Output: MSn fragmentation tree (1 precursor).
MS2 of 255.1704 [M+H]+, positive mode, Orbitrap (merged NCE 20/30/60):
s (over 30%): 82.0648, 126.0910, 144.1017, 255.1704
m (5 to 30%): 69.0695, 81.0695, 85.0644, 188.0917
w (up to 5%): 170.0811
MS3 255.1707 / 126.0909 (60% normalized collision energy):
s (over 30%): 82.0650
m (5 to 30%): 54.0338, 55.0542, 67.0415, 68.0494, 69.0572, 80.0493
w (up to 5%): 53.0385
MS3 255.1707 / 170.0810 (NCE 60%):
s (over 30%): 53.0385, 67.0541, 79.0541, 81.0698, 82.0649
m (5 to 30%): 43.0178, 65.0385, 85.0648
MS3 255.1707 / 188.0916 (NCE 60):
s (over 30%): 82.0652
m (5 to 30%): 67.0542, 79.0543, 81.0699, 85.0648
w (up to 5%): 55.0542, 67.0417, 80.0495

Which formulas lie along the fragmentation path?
C13H23N2O3+, minus C6H11NO2 gives C7H12NO+
C13H23N2O3+, minus C5H11N gives C8H12NO3+
MolecularFormula: C13H22N2O3. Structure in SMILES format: O=C(O)CCC1CCN(C(=O)NC2CCCC2)C1.
